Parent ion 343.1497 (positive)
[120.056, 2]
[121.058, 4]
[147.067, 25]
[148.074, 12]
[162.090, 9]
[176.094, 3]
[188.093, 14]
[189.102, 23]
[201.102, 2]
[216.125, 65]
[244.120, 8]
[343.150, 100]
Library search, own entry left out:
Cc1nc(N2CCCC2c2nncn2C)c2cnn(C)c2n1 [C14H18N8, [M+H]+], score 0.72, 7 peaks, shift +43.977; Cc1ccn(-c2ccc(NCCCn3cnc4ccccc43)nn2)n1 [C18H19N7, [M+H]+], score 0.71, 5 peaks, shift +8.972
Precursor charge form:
[M+H]+
Candidate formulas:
C16H20F6O (+1.7 ppm), C14H17F3N6O (+2.4 ppm), C13H25ClF2N4S (-9.4 ppm); 62 CHNOPSFCl formulas within 10 ppm
Determine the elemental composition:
C14H17F3N6O
Major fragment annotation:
216.125 C11H14N5+, 188.093 C9H10N5+, 147.067 C7H7N4+
Structure, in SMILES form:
Cc1nc(N2CCCC2C(=O)NCC(F)(F)F)c2cnn(C)c2n1
Instrument:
Bruker timsTOF Pro 2
CE:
stepped 20/40/60 eV
Collision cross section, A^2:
173.6
